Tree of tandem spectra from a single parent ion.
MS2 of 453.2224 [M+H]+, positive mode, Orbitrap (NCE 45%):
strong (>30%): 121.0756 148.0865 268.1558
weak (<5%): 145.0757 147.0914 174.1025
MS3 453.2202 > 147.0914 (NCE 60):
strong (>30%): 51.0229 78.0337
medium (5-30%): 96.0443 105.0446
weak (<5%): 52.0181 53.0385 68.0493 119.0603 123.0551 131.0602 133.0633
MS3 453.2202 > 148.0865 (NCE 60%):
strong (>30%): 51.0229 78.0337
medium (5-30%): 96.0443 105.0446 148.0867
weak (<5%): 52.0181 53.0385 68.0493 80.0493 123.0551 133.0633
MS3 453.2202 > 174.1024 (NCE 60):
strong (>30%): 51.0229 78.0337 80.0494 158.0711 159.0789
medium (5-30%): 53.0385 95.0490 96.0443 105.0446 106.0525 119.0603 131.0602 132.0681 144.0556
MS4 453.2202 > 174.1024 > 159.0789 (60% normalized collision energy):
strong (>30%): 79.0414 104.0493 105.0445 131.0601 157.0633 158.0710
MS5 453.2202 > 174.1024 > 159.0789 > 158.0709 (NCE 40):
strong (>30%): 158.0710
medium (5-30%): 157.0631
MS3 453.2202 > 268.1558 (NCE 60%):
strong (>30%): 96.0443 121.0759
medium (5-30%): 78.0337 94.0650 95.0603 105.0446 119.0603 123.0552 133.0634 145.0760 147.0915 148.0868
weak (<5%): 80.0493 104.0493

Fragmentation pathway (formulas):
C24H27F2N6O+ -(C15H16F2N4O)-> C9H11N2+
C24H27F2N6O+ -(C16H17F2N3O)-> C8H10N3+
C24H27F2N6O+ -(C14H15F2N3O)-> C10H12N3+ -(CH3)-> C9H9N3+ -(H)-> C9H8N3+
C24H27F2N6O+ -(C9H9F2NO)-> C15H18N5+
Q: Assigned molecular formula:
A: C24H26F2N6O
Q: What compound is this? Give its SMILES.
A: CC(NC(=O)CCc1ccc(F)c(F)c1)c1cncc(N2CCN(c3ccccn3)CC2)n1
